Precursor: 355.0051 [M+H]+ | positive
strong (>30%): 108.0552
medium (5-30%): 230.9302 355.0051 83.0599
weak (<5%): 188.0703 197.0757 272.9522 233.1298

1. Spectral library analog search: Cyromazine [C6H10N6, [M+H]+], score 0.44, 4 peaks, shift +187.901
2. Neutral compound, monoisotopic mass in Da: 353.9978
3. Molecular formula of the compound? C12H11IN4O
4. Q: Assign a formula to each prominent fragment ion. 230.9302 C7H4IO+, 108.0552 C5H6N3+, 83.0599 C4H7N2+
5. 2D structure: Cn1nccc1C=NNC(=O)c1ccccc1I
6. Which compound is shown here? 2-iodo-N'-[(1-methyl-1H-pyrazol-5-yl)methylene]benzohydrazide
7. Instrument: Orbitrap ID-X
8. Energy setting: NCE 30%
